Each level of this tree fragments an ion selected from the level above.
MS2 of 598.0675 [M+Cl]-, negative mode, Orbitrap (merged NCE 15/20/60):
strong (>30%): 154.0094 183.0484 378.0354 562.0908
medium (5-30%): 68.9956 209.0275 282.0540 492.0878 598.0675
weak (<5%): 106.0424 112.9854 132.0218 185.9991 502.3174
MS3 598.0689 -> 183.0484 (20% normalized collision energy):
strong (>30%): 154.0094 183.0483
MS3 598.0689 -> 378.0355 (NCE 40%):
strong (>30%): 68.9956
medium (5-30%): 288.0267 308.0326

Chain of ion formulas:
C25H20ClF7NO4S- -(C16H9ClF7NO2)-> C9H11O2S-
Question: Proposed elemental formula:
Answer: C25H20F7NO4S
Question: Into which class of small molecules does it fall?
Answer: Biphenyls and derivatives
Question: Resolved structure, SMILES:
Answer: CCS(=O)(=O)c1ccc(CC(=O)Nc2ccc(-c3ccc(C(O)(C(F)(F)F)C(F)(F)F)cc3F)cc2)cc1
